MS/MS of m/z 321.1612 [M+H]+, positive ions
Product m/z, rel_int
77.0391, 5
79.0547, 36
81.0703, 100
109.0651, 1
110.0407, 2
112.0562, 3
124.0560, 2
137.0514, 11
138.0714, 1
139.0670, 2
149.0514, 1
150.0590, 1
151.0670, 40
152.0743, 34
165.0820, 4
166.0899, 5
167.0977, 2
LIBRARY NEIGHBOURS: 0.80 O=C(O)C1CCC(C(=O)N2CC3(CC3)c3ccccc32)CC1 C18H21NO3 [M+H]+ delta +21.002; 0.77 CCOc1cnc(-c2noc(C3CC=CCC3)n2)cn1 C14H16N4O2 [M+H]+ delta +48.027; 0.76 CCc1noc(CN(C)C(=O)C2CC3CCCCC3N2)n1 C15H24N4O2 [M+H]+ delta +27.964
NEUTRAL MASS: 320.1536
FORMULA: C17H21FN2O3
DIAGNOSTIC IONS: 77.0391 = phenyl
SMILES: CN1CCN(C(=O)C2CCC(C(=O)O)CC2)c2ccc(F)cc21
INSTRUMENT: Bruker timsTOF Pro 2
COLLISION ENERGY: 60 eV
CCS: 177.1
